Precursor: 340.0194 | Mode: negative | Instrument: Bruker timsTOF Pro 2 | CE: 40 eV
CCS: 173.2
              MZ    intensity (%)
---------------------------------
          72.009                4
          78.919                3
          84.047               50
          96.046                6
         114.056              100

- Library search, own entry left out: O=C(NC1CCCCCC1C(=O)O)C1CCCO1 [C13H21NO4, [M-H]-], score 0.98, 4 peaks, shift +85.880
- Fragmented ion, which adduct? [M-H]-
- Neutral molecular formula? C14H16BrNO4
- Fragment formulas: 114.056 C5H8NO2-; 96.046 C5H6NO-; 84.047 C4H6NO-; 78.919 Br-; 72.009 C2H2NO2-
- Enter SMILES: O=C(O)CC(NC(=O)C1CCCO1)c1cccc(Br)c1
- Give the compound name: 3-(3-bromophenyl)-3-[(oxolan-2-yl)formamido]propanoic acid
